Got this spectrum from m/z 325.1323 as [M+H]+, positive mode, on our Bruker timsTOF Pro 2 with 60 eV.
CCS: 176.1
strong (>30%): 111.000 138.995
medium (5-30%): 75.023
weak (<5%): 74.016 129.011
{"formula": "C16H21ClN2O3", "smiles": "O=C(O)CCCN1CCCN(C(=O)c2ccc(Cl)cc2)CC1", "name": "4-[4-(4-chlorobenzoyl)-1,4-diazepan-1-yl]butanoic acid"}
